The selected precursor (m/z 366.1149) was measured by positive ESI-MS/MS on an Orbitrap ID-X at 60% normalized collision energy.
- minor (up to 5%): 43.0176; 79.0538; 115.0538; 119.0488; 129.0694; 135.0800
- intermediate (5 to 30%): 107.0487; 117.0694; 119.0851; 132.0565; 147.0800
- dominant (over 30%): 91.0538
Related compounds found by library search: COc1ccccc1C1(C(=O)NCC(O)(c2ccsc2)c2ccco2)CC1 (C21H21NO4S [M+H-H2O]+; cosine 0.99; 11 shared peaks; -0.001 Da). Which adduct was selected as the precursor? [M+H-H2O]+. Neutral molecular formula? C21H21NO4S. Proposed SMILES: COc1ccccc1C1(C(=O)NCC(O)(c2ccoc2)c2cccs2)CC1.
